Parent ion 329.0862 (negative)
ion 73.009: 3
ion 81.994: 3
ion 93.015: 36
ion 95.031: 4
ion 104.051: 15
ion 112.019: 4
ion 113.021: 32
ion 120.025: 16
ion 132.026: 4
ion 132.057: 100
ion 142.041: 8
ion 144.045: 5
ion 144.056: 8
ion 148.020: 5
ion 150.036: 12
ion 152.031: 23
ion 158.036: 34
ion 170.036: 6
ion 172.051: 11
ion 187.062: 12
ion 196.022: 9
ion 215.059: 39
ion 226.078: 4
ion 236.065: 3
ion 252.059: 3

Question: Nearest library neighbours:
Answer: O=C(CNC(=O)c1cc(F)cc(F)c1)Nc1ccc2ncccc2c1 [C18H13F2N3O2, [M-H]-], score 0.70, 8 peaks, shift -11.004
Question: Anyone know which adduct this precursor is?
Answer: [M-H]-
Question: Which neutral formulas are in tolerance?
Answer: C11H15F5N4S (-0.9 ppm), C16H12F2N4O2 (+2.0 ppm), C11H21ClFN2O4P (+7.0 ppm), C13H16F2N4O2S (-8.3 ppm); 78 CHNOPSFCl formulas within 10 ppm
Question: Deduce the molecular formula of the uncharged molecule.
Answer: C16H12F2N4O2
Question: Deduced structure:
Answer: O=C(CNC(=O)c1ccc(F)cc1F)Nc1ccc2c[nH]nc2c1
Question: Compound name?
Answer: 2-[(2,4-difluorophenyl)formamido]-N-(2H-indazol-6-yl)acetamide
Question: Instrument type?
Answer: Bruker timsTOF Pro 2
Question: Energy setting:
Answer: 40 eV
